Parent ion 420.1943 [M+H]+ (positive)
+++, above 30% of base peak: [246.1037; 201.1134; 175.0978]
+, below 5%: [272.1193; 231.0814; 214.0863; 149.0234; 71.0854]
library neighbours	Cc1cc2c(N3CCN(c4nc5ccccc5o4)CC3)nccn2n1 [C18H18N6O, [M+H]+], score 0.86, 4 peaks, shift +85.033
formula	C22H22FN7O
precursor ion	C22H23FN7O+
groups	methoxy; benzene ring; piperazine; pyrazole; pyrimidine; aryl fluoride
smiles	COc1ccc(-c2ncnc(N3CCN(c4nccn5nc(C)cc45)CC3)c2F)cc1
instrument	Orbitrap ID-X
collision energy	NCE 45%
